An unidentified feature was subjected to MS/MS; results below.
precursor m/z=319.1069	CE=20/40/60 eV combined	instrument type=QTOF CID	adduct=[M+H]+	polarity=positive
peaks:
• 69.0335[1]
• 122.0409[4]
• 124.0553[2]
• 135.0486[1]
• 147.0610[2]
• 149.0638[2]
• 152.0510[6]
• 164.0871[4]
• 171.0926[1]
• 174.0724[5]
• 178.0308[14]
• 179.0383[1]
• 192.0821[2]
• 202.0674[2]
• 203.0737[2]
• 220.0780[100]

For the [M+H]+ case the neutral comes to 319.1069 - 1.0073 = 318.0996 Da.
Taking C14H14F4N2O2 from the 68 candidates at 10 ppm (+1.5 ppm error, RDBE 7).
Explained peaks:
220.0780 C12H11FNO2+, loss of C2H4F3N
178.0308 C9H5FNO2+, loss of C5H10F3N
164.0871 C10H11FN+, loss of C4H4F3NO2
152.0510 C8H7FNO+, loss of C6H8F3NO
Putative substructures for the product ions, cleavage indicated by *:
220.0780 *C(=O)c1cc(F)c(C)c(NC(=O)C2CC2)c1
178.0308 *C(=O)Nc1cc(C(*)=O)cc(F)c1C
The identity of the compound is Cc1c(F)cc(C(=O)NCC(F)(F)F)cc1NC(=O)C1CC1, formula C14H14F4N2O2.
